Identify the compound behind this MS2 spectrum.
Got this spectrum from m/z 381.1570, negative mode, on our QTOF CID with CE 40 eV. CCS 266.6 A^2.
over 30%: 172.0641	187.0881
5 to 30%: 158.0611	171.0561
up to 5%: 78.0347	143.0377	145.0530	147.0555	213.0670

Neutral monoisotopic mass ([M+HCOO]-): 381.1570 - 44.9982 = 336.1588 Da
Formula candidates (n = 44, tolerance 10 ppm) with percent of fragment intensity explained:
C19H20N4O2 +0.5 ppm, 100%
C12H20N10S -1.5 ppm, 100%
C14H21ClN8 +3.1 ppm, 100%
C15H16N10 +8.5 ppm, 100%
Candidates C19H20N4O2 and C15H16N10 explain the spectrum equally; C19H20N4O2 is correct (+0.5 ppm, RDBE 12).
Given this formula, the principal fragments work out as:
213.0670 C12H9N2O2-, loss of C8H12N2O2
187.0881 C11H11N2O-, loss of C9H10N2O3
172.0641 C10H8N2O-, loss of C10H13N2O3
171.0561 C10H7N2O-, loss of C10H14N2O3
158.0611 C10H8NO-, loss of C10H13N3O3
What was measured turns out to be c1cccc2c(CNC(=O)NC(C)c3ccncc3)cc(OC)nc12, i.e. C19H20N4O2.
